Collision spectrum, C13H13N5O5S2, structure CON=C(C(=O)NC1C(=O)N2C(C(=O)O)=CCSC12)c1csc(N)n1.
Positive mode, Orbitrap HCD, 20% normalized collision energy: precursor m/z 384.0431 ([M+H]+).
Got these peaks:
5-30%:
144.0228 [C4H6N3OS+] 210.0209 285.0116 [C9H9N4O3S2+] 384.0435 [C13H14N5O5S2+]
30-100%:
126.0121 [C4H4N3S+] 227.0060 [C7H7N4OS2+] 241.0392 [C8H9N4O3S+] 258.0242
